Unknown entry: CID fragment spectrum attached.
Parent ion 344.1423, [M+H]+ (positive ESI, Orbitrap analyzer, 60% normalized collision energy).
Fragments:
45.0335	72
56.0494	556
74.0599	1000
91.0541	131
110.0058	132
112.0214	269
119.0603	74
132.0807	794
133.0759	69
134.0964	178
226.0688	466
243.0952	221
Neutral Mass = 343.1354
Precursor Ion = C18H22N3O2S+
Fragments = 243.0952 C14H15N2S+; 226.0688 C14H12NS+; 134.0964 C9H12N+; 132.0807 C9H10N+; 112.0214 C5H6NS+; 110.0058 C5H4NS+; 74.0599 C3H8NO+; 56.0494 C3H6N+
Formula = C18H21N3O2S
Rdbe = 10
Groups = amide; alcohol; secondary amine; benzene ring; thiophene
Smiles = Cc1ccc(C2=NN(C(=O)CNCCO)C(c3cccs3)C2)cc1
